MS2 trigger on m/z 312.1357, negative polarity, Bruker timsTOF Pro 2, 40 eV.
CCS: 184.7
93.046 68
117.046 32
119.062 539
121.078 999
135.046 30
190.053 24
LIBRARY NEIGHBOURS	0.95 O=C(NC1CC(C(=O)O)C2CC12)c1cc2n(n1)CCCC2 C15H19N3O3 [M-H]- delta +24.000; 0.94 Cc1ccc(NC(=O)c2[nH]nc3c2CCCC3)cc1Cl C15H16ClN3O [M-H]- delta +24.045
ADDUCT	[M-H]-
CANDIDATE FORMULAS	C17H19N3O3 (+1.1 ppm), C15H21F2N3S (+1.8 ppm), C11H20N7O2P (+4.4 ppm); 35 CHNOPSFCl formulas within 10 ppm
FORMULA	C17H19N3O3
NAME	methyl 3-{[(4,5,6,7-tetrahydro-2H-indazol-3-yl)formamido]methyl}benzoate
SMILES	COC(=O)c1cccc(CNC(=O)c2[nH]nc3c2CCCC3)c1
